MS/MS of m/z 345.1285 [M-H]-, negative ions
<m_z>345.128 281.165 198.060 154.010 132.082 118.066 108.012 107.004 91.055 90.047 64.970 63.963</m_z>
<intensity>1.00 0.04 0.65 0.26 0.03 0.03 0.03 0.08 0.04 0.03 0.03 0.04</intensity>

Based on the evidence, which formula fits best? C18H22N2O3S. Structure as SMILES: c1c(C)cccc1CNC(=O)Cc1ccc(S(=O)(=O)NCC)cc1. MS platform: Bruker timsTOF Pro 2. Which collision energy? stepped 20/40/60 eV. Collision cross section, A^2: 184.7.
